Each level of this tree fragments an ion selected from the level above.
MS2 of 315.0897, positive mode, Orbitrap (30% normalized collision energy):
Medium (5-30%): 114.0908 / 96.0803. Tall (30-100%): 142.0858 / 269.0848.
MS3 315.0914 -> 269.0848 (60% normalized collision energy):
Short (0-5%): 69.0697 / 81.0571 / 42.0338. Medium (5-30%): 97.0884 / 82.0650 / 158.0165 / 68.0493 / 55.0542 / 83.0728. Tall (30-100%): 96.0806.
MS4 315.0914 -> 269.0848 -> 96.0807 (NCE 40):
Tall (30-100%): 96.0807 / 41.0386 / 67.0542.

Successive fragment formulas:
C14H17ClFN2O3+ -(CH2O2)-> C13H15ClFN2O+ -(C7H5ClFNO)-> C6H10N+
Q: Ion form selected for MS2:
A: [M+H]+
Q: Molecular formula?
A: C14H16ClFN2O3
Q: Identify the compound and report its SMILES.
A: CC1(C(=O)O)CCCN1CC(=O)Nc1ccc(F)cc1Cl
